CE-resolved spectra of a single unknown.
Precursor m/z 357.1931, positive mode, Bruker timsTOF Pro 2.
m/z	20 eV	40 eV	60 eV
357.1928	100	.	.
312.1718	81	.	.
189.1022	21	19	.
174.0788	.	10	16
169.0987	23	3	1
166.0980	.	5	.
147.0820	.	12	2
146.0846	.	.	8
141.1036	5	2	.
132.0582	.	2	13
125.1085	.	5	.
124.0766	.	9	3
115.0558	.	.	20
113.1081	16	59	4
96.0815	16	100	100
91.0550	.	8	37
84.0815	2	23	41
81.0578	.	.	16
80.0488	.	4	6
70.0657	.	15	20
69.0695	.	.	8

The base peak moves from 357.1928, C19H25N4O3+, at the lowest energy to 96.0815, C6H10N+, at the highest.
ADDUCT	[M+H]+
FRAGMENTS	312.1718 C18H22N3O2+, 189.1022 C11H13N2O+, 174.0788 C10H10N2O+, 147.0820 C10H11O+, 132.0582 C7H6N3+, 115.0558 C9H7+, 113.1081 C6H13N2+, 96.0815 C6H10N+
FORMULA	C19H24N4O3
SMILES	COc1cccc(C2(c3noc(CN4CCCCC(N)C4=O)n3)CC2)c1
NAME	3-amino-1-({3-[1-(3-methoxyphenyl)cyclopropyl]-1,2,4-oxadiazol-5-yl}methyl)azepan-2-one
